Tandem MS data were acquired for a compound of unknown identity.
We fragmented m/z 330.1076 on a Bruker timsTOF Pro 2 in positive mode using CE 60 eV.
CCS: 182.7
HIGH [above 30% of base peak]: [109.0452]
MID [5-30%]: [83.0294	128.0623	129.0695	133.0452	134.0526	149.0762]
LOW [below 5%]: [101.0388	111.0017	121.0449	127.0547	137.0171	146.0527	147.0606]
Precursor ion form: [M+H]+. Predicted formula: C17H16FN3OS. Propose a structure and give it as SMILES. n12ccsc1nc(CC(=O)NC(c1ccc(F)cc1)C1CC1)c2.
